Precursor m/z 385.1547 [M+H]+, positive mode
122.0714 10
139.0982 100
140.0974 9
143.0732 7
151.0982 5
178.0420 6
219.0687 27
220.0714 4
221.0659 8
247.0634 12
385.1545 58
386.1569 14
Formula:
C19H21ClN6O
Double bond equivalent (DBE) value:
12
Compound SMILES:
Cc1nn(-c2ccc(Cl)cc2)c(C)c1CC(=O)Nc1nccc(N(C)C)n1
MS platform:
Bruker timsTOF Pro 2
Collision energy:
20/40/60 eV combined
Collision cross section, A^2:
199.2
